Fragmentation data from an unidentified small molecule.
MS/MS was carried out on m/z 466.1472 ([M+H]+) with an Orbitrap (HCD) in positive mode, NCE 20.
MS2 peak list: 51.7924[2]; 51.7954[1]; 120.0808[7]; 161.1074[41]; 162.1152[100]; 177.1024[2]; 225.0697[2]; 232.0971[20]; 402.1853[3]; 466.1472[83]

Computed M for [M+H]+: 466.1472 - 1.0073 = 465.1399
Taking C21H27N3O5S2 from the 133 candidates at 5 ppm (+1.5 ppm error, RDBE 10).
Key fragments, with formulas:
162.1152 C10H14N2+, loss of C11H14NO5S2
161.1074 C10H13N2+, loss of C11H15NO5S2
120.0808 C8H10N+, loss of C13H18N2O5S2
Structural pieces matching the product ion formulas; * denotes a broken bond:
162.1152 *N1CCN(c2ccccc2)CC1
161.1074 *N1CCN(c2ccccc2)CC1
Taken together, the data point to O=S1(=O)CCCCN1c1ccc(OC)c(S(=O)(=O)N2CCN(c3ccccc3)CC2)c1 (C21H27N3O5S2).
